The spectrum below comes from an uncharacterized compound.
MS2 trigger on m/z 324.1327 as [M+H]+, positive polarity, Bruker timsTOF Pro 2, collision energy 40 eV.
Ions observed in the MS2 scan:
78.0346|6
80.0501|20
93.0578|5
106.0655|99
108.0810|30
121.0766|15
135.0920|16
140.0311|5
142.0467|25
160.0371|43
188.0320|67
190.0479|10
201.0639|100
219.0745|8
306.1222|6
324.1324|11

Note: [M+H]+ assumed; M = 324.1327 - 1.0073 = 323.1254 Da.
Only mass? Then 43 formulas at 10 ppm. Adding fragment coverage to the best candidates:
C13H17F4N3O2 -0.8 ppm, 97%
C11H22N3O6P +2.5 ppm, 93%
C16H16F3N3O +2.7 ppm, 99%
C14H13N9O +3.5 ppm, 92%
C13H20F3N3OS -7.7 ppm, 97%
Fragment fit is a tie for C16H16F3N3O and C13H17F4N3O2. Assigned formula C16H16F3N3O (+2.7 ppm, RDBE 9).
Identify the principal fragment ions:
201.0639 C9H8F3N2+, loss of C7H9NO
188.0320 C8H5F3NO+, loss of C8H12N2
160.0371 C7H5F3N+, loss of C9H12N2O
108.0810 C7H10N+, loss of C9H7F3N2O
106.0655 C7H8N+, loss of C9H9F3N2O
Fragment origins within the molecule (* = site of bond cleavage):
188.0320 *C(=O)c1ccc(C(F)(F)F)nc1C
160.0371 *c1ccc(C(F)(F)F)nc1C
108.0810 *C(C)c1cccnc1
106.0655 *C(C)c1cccnc1
So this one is N,2-dimethyl-N-[(1R)-1-(pyridin-3-yl)ethyl]-6-(trifluoromethyl)pyridine-3-carboxamide, C16H16F3N3O, with SMILES N(C)(C(=O)c1ccc(C(F)(F)F)nc1C)C(C)c1cccnc1.
